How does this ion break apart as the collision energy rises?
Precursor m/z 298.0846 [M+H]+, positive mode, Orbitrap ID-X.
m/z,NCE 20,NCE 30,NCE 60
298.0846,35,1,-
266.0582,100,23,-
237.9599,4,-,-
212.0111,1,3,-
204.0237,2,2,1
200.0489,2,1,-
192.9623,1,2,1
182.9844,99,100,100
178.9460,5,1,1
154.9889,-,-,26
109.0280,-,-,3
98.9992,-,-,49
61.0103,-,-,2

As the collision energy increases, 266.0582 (C13H13ClNO3+) gives way to 182.9844 (C8H4ClO3+) as the dominant ion.
- What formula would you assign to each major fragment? 266.0582 C13H13ClNO3+, 182.9844 C8H4ClO3+, 154.9889 C7H4ClO2+
- State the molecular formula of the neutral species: C14H16ClNO4
- Which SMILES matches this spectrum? COC1CCN(C(=O)c2ccc(C(=O)O)cc2Cl)CC1
